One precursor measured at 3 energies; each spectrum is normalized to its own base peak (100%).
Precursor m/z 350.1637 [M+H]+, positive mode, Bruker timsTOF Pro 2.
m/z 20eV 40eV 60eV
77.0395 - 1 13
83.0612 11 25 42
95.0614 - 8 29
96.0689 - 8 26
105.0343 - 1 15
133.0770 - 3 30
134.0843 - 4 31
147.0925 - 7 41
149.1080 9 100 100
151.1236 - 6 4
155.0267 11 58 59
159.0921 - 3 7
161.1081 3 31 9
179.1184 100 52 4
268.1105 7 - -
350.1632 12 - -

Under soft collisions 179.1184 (C10H15N2O+) leads; under hard collisions 149.1080 (C9H13N2+) leads.
- Which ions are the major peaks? 179.1184 C10H15N2O+; 161.1081 C10H13N2+; 155.0267 C8H8ClO+; 149.1080 C9H13N2+; 147.0925 C9H11N2+; 134.0843 C8H10N2+; 105.0343 C7H5O+; 96.0689 C5H8N2+
- Identify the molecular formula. C18H24ClN3O2
- Structure, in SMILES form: COc1ccc(CNC(c2nccn2C)C2CCOCC2)cc1Cl
